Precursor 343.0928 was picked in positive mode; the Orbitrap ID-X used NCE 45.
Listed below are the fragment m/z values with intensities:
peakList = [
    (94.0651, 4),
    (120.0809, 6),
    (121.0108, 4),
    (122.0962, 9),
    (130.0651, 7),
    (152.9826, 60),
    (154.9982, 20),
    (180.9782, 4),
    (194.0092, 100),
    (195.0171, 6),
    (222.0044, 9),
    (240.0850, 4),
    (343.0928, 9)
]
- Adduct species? [M+H]+
- What's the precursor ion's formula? C18H19N2OS2+
- Which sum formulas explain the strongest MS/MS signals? 222.0044 C10H8NOS2+; 195.0171 C9H9NS2+; 194.0092 C9H8NS2+; 130.0651 C9H8N+; 122.0962 C8H12N+; 120.0809 C8H10N+; 94.0651 C6H8N+
- Determine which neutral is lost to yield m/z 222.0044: C8H11N
- Formula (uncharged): C18H18N2OS2
- Give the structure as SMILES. CCc1ccccc1NC(=O)Cc1sc(C)nc1-c1cccs1
